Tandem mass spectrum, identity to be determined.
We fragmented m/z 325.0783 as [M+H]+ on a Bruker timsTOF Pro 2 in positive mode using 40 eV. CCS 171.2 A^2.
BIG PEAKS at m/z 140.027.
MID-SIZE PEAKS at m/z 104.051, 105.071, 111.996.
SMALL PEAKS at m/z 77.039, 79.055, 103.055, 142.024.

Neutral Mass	324.0699
Precursor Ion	C15H18ClN2O2S+
Fragments	140.027 C7H7ClN+; 111.996 C5H3ClN+; 105.071 C8H9+; 104.051 C7H6N+
Formula	C15H17ClN2O2S
Rdbe	8
Smiles	Cc1ccc(S(=O)(=O)NC(C)c2ccc(Cl)cn2)c(C)c1
